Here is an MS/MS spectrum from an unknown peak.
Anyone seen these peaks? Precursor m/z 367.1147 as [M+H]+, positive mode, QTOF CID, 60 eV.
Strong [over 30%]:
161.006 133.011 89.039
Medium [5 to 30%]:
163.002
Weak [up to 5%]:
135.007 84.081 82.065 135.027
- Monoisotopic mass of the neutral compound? 366.1072
- Product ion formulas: 161.006 C9H5OS+, 133.011 C8H5S+, 84.081 C5H10N+
- Which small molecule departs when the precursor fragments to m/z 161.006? C8H18N2O2S
- Anyone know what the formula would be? C17H22N2O3S2
- Predicted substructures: amide, sulfonamide, benzene ring, piperidine, thiophene
- SMILES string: CCCS(=O)(=O)N1CCC(NC(=O)c2cc3ccccc3s2)CC1
